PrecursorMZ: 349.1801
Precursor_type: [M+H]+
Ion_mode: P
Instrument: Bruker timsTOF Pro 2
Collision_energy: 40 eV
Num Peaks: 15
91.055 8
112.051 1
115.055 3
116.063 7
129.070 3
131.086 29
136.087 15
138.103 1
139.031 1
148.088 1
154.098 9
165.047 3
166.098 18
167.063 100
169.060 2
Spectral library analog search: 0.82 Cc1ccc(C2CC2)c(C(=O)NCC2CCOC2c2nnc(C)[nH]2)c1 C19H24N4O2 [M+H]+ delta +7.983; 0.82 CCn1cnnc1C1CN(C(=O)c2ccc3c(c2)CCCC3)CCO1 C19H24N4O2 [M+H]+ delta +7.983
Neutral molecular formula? C18H25ClN4O
Fragment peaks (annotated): 167.063 C10H12Cl+; 166.098 C8H12N3O+; 131.086 C10H11+
Which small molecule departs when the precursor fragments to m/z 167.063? C8H14N4O
Groups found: secondary amine; benzene ring; aryl chloride
SMILES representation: Cc1nnc(C2OCCC2CNC(C)c2cc(C)c(C)cc2Cl)[nH]1
